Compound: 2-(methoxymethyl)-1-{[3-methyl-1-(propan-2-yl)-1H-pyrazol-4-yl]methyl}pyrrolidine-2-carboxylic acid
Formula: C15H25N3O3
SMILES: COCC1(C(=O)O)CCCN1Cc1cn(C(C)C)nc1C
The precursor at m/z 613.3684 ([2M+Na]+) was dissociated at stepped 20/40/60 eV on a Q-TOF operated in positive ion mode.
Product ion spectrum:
95.061 21
118.063 3
137.108 51
180.064 5
194.081 10
318.179 100
